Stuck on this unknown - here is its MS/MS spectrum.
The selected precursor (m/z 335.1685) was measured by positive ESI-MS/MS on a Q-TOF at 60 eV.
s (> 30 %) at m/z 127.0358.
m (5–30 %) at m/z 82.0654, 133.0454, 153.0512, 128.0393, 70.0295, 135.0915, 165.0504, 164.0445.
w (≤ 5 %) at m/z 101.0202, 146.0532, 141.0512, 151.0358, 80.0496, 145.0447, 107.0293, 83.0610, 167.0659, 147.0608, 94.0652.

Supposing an [M+H]+ ion, M works out to 335.1685 - 1.0073 = 334.1612 Da.
Within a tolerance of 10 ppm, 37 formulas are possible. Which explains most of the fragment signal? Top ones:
C12H18N10O2 -0.6 ppm, 89%
C17H20F2N4O +2.1 ppm, 100%
C10H17F3N10 +6.7 ppm, 93%
Fragment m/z 70.0295 (C3H4NO+) is derivable from C17H20F2N4O only; C10H17F3N10 lacks the atoms for it.
Highest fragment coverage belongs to C17H20F2N4O, which deviates by +2.1 ppm and has RDBE 9.
With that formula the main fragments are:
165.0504 C10H7F2+, loss of C7H14N4O
153.0512 C9H7F2+, loss of C8H14N4O
127.0358 C7H5F2+, loss of C10H16N4O
82.0654 C5H8N+, loss of C12H13F2N3O
70.0295 C3H4NO+, loss of C14H17F2N3
Fragment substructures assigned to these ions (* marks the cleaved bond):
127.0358 *Cc1ccc(F)c(F)c1
82.0654 *C1CCN(*)CC1
Match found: C17H20F2N4O / c1(CC2CCN(C(=O)c3cnnn3CC)CC2)ccc(F)c(F)c1
